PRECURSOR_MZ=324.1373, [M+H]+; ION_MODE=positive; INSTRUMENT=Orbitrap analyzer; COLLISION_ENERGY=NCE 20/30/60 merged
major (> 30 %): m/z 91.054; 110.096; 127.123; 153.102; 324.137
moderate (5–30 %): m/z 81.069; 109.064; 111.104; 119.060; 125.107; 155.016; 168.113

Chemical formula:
C15H21N3O3S
Structure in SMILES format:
Cc1ccc(S(=O)(=O)NC(=O)NN2CC3CCCC3C2)cc1
Best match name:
gliclazide
